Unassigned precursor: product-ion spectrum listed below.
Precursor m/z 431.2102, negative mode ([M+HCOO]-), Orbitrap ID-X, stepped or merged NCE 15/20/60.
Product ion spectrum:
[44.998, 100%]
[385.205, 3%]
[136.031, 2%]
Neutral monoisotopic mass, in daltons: 386.2118
What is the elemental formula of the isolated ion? C22H28FN4O4-
Which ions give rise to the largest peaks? 385.205 C21H26FN4O2-
State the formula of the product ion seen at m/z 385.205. C21H26FN4O2-
Identify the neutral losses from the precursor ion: CH2O2 (formic acid from the adduct) to 385.205
State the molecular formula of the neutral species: C21H27FN4O2
rdbe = 10
functional_groups: amide, nitrile, pyridine, piperidine, aryl fluoride
Connectivity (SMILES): N#Cc1cnc(N2CCC(C3(NC(=O)CCC4CCCO4)CC3)CC2)c(F)c1
